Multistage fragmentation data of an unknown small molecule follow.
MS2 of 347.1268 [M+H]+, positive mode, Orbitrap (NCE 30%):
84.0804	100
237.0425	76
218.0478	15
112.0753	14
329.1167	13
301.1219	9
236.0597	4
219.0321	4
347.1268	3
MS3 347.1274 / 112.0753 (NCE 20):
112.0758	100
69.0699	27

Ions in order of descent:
C17H20ClN4O2+, minus C11H10ClN3O gives C6H10NO+
Determine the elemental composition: C17H19ClN4O2
Write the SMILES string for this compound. C1CCNC(=O)C(NC(=O)c2cc(C)n(-c3ccccc3Cl)n2)C1
